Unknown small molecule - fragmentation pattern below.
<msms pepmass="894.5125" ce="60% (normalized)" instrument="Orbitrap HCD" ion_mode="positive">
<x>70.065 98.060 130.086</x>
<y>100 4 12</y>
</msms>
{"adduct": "[M+H]+", "formula": "C50H67N7O8", "smiles": "c1cc(NC(=O)C2CCCN2C(=O)C(NC(=O)OC)C(C)C)ccc1C1CCC(c2ccc(NC(=O)C3CCCN3C(=O)C(NC(=O)OC)C(C)C)cc2)N1c1ccc(C(C)(C)C)cc1", "name": "Ombitasvir"}
